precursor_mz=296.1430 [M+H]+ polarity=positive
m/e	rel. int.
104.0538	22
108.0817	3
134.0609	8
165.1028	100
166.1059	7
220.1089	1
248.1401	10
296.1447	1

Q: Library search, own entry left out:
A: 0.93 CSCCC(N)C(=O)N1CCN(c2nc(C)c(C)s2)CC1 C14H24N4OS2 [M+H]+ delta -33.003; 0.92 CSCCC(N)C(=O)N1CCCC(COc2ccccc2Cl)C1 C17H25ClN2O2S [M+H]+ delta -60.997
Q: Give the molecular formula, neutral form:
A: C14H21N3O2S
Q: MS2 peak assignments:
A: 248.1401 C13H18N3O2+, 165.1028 C9H13N2O+, 134.0609 C8H8NO+, 108.0817 C7H10N+, 104.0538 C4H10NS+
Q: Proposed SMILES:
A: CNC(=O)c1ccc(NC(=O)C(N)CCSC)c(C)c1
Q: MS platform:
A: Bruker timsTOF Pro 2
Q: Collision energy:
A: 20 eV
Q: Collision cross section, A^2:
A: 177.5
